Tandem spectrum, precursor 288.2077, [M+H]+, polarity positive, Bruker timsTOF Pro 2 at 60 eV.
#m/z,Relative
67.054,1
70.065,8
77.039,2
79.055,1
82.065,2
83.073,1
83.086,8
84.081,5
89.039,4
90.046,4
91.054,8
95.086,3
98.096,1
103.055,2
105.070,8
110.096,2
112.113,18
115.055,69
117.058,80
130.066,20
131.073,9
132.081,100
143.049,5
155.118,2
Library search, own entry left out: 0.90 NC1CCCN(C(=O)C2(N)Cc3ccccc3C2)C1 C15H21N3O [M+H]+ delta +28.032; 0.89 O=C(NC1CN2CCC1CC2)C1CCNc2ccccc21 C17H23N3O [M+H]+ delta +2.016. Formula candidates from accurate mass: C17H25N3O (+2.3 ppm), C12H25F4N3 (+6.8 ppm), C14H29N3OS (-9.4 ppm); 8 CHNOPSFCl formulas within 10 ppm. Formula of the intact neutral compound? C17H25N3O. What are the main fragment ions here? 132.081 C9H10N+; 131.073 C9H9N+; 130.066 C9H8N+; 117.058 C8H7N+; 115.055 C9H7+; 112.113 C7H14N+; 105.070 C8H9+; 83.086 C6H11+. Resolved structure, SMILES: CC1(CNC(=O)C2(N)Cc3ccccc3C2)CCCNC1.
